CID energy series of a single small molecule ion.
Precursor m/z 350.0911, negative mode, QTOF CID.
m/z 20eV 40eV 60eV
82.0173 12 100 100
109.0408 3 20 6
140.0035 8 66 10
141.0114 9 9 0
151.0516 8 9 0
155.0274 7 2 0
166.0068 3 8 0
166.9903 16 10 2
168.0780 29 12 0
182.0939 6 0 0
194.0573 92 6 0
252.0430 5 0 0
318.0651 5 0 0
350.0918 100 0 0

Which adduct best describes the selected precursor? [M-H]-. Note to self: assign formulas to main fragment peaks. 194.0573 C8H8N3O3-; 168.0780 C7H10N3O2-; 166.9903 C8H4ClO2-; 109.0408 C5H5N2O-. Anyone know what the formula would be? C16H18ClN3O4. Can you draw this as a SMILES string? COc1cccc(Cl)c1CC(=O)NC1COCC1Oc1cn[nH]c1. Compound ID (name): 2-(2-chloro-6-methoxyphenyl)-N-[(3S,4S)-4-(1H-pyrazol-4-yloxy)oxolan-3-yl]acetamide.
